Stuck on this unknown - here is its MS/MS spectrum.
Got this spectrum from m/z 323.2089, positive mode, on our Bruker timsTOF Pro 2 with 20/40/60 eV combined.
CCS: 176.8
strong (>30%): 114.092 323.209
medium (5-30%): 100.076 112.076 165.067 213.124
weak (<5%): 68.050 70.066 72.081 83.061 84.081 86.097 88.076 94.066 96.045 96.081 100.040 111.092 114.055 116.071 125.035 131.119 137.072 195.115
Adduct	[M+H]+
Diagnostic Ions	100.076 = methylene-morpholinium
Formula	C16H26N4O3
Groups	amide, tertiary amine, morpholine
Smiles	n1oc(CCC(=O)NCC2CN(C)CCO2)nc1C1CCCC1
